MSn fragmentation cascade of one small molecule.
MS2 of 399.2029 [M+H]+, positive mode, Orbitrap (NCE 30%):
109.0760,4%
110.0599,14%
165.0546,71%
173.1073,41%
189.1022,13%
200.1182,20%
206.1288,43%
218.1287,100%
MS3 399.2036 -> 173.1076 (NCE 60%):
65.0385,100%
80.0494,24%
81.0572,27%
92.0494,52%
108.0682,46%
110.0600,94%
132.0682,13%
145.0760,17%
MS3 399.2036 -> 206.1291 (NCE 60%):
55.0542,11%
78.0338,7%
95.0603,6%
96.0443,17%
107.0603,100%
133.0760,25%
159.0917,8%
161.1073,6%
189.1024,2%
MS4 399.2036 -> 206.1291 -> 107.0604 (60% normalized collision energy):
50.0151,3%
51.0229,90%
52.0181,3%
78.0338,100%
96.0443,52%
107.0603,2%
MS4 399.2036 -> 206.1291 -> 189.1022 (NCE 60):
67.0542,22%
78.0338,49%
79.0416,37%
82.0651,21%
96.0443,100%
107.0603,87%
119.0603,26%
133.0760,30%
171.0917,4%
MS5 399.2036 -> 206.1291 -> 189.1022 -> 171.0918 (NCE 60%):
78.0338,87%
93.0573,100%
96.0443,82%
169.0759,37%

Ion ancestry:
C21H27N4O4+ -(C10H14N2O4)-> C11H13N2+
C21H27N4O4+ -(C10H11NO3)-> C11H16N3O+ -(C5H9NO)-> C6H7N2+
C21H27N4O4+ -(C10H11NO3)-> C11H16N3O+ -(H3N)-> C11H13N2O+ -(H2O)-> C11H11N2+
1. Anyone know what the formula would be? C21H26N4O4
2. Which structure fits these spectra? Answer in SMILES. COc1cccc(OC)c1C(=O)NCc1cccnc1N1CCC(C(N)=O)CC1
